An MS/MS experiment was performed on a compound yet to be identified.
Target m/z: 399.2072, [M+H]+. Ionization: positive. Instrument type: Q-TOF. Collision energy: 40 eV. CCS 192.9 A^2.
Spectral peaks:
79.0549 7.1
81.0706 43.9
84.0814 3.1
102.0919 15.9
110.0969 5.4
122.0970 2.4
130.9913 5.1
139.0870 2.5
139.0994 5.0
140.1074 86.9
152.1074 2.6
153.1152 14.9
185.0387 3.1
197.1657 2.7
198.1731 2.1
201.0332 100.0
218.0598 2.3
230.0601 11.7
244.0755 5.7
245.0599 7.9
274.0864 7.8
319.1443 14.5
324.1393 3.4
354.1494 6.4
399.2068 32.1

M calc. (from [M+H]+): 399.2072 - 1.0073 = 398.1999 Da
Within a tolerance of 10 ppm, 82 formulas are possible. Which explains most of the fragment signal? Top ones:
C16H24F2N8O2 +2.2 ppm, 96%
C18H30N4O4S +2.9 ppm, 100%
C16H32F2N4OS2 +3.4 ppm, 98%
C16H32FN2O6P +4.3 ppm, 99%
C21H26F4N2O +4.5 ppm, 98%
On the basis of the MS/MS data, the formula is C18H30N4O4S (+2.9 ppm; 6 rings and double bonds).
Proposed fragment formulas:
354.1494 C16H24N3O4S+, loss of dimethylamine or ethylamine (C2H7N)
324.1393 C15H22N3O3S+, loss of C3H9NO
319.1443 C12H23N4O4S+, loss of C6H8
140.1074 C8H14NO+, loss of C10H17N3O3S
130.9913 C3H3N2O2S+, loss of C15H28N2O2
110.0969 C7H12N+, loss of C11H19N3O4S
102.0919 C5H12NO+, loss of C13H19N3O3S
81.0706 C6H9+, loss of C12H22N4O4S
79.0549 C6H7+, loss of C12H24N4O4S
Result: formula C18H30N4O4S, SMILES CN(C)CC1COC2(CCCC2)CN1S(=O)(=O)c1cnn(C2CCOC2)c1
